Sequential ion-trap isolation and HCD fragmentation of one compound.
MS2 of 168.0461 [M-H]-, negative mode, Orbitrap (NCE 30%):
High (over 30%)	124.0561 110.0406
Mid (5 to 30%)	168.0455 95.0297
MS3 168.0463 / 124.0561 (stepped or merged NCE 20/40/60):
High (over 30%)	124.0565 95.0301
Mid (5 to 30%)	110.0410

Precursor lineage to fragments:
C8H7FNO2-, minus CO2 gives C7H7FN-
What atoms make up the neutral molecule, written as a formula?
C8H8FNO2
Putative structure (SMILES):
CNc1ccc(F)cc1C(=O)O
